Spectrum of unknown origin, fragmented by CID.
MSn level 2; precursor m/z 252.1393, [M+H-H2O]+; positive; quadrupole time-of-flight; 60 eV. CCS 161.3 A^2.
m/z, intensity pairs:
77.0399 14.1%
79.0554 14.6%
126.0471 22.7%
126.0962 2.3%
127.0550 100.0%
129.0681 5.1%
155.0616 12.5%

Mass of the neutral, [M+H-H2O]+ basis: 252.1393 + 17.0033 = 269.1426 Da
17 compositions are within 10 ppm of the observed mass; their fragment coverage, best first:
C17H19NO2 +3.8 ppm, 88%
C10H16FN7O +9.5 ppm, 88%
C9H23N3O4S +6.2 ppm, 82%
C8H21FN5O2P +3.3 ppm, 75%
C7H17F2N7O2 +5.2 ppm, 75%
Fragment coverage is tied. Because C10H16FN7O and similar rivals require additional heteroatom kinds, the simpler C17H19NO2 is chosen (+3.8 ppm; RDBE 9).
How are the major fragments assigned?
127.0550 C10H7+, loss of C7H11NO
126.0471 C10H6+, loss of C7H12NO
79.0554 C6H7+, loss of C11H11NO
77.0399 C6H5+, loss of C11H13NO; phenyl
Best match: C1CC(O)C(CNC(=O)c2ccc3ccccc3c2)C1 [C17H19NO2]
